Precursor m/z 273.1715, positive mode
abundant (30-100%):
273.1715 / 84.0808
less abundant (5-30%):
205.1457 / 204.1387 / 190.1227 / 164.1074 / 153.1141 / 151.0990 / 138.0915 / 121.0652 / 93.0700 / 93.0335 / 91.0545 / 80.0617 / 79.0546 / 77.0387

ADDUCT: [M+H]+
FORMULA: C15H20N4O
PRECURSOR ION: C15H21N4O+
FRAGMENTS: 205.1457 C11H17N4+, 164.1074 C10H14NO+, 138.0915 C8H12NO+, 121.0652 C8H9O+, 84.0808 C5H10N+
RDBE: 8
SMILES: C1CCN(C(=O)C2CC3C=CC2C3)C1Cn1ccnn1
INSTRUMENT: Bruker timsTOF Pro 2
COLLISION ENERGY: stepped 20/40/60 eV
CCS: 157.0
